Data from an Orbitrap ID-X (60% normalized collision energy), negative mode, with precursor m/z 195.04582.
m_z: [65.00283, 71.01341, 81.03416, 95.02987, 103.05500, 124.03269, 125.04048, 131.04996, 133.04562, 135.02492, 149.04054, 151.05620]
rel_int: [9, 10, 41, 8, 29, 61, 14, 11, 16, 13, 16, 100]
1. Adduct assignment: [M-H]-
2. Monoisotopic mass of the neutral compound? 196.0536
3. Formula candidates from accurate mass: C6H8N6S (-0.1 ppm), C8H11F3S (-1.3 ppm), C5H10ClFN4O (+1.9 ppm), C10H9FO3 (-2.4 ppm), C13H8O2 (+3.4 ppm); 6 CHNOPSFCl formulas within 5 ppm
4. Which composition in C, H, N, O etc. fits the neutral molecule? C10H9FO3
5. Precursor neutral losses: CO2 (carbon dioxide) to 151.05620, CH2O2 (formic acid (or H2O + CO)) to 149.04054
6. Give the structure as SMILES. O=C(O)C1CCc2ccc(F)cc2O1
